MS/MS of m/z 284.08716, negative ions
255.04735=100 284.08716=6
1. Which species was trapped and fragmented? [M-H]-
2. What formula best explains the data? C15H15N3OS
3. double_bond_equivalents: 10
4. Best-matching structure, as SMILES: CCOc1ccc(Nc2ncnc3sc(C)cc23)cc1
5. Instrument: Orbitrap ID-X
6. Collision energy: 30% (normalized)
